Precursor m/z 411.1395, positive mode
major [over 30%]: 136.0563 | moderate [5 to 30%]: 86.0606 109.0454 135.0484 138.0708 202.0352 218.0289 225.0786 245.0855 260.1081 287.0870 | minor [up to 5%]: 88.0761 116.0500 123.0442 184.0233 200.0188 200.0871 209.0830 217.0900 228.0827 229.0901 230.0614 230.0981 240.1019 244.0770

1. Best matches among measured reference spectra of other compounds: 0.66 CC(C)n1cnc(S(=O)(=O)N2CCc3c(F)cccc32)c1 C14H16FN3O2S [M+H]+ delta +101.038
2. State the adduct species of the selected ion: [M+H]+
3. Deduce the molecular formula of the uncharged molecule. C19H23FN2O5S
4. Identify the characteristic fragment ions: 109.0454 = fluorobenzyl
5. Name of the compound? 4-fluoro-N-[2-(4-methoxyphenoxy)ethyl]-3-(morpholine-4-sulfonyl)aniline
6. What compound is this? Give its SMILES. COc1ccc(OCCNc2ccc(F)c(S(=O)(=O)N3CCOCC3)c2)cc1
7. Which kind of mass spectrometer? Bruker timsTOF Pro 2
8. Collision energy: 40 eV
9. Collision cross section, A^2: 199.5
